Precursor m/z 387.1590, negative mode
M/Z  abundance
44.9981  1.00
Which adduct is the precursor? [M+Cl]-
What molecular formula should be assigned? C20H24N4O2
Formula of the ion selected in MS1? C20H24ClN4O2-
Structure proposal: Cn1nc2c(c1CNC(=O)c1cccc(C(=O)NC3CC3)c1)CCCC2
MS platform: Orbitrap ID-X
Energy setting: 60% (normalized)
